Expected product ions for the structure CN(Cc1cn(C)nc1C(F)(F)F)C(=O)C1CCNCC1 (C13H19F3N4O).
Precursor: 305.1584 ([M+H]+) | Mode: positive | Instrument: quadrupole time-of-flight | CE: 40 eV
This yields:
84.082 17
94.066 5
112.077 27
163.049 100
CCS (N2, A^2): 165.9
